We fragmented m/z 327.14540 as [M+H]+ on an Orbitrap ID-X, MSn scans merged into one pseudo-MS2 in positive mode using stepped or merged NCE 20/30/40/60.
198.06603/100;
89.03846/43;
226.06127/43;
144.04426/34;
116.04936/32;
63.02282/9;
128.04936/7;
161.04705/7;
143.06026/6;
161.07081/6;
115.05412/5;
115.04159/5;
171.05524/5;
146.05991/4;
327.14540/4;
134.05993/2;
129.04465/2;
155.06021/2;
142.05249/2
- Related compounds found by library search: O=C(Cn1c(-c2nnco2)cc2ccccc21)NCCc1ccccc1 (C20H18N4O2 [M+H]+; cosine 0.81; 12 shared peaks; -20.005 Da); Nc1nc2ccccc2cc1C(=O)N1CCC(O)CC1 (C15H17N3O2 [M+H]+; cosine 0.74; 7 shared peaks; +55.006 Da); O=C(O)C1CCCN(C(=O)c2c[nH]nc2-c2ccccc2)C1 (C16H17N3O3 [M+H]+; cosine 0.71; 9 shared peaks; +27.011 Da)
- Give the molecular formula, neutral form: C17H18N4O3
- Determine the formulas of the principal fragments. 226.06127 C12H8N3O2+, 198.06603 C11H8N3O+, 116.04936 C8H6N+
- Suggested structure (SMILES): O=C(Cn1c(-c2nnco2)cc2ccccc21)NCC1CCCO1
